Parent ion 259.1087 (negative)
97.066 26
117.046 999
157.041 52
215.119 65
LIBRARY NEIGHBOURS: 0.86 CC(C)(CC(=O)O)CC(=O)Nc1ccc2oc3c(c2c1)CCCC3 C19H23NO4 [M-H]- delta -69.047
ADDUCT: [M-H]-
CANDIDATE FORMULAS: C14H16N2O3 (-0.4 ppm), C9H17ClN6O (+2.8 ppm), C13H21ClO3 (-7.5 ppm); 19 CHNOPSFCl formulas within 10 ppm
FORMULA: C14H16N2O3
SMILES: CC(C)(CC(=O)O)CC(=O)Nc1cccc(C#N)c1
INSTRUMENT: Bruker timsTOF Pro 2
COLLISION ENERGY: 40 eV
CCS: 161.4
